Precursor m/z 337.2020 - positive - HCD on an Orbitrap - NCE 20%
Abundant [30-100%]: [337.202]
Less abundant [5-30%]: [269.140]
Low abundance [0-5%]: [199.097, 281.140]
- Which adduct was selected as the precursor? [M+H]+
- What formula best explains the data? C20H24N4O
- Which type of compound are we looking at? Organoheterocyclic compounds > Quinolines and derivatives > Aminoquinolines and derivatives
- Functional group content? benzene ring; pyridine
- Assigned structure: c1(-c2cc3ccc(C)cc3nc2NC2CCCC2)noc(CCC)n1
- Name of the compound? N-cyclopentyl-7-methyl-3-(5-propyl-1,2,4-oxadiazol-3-yl)quinolin-2-amine
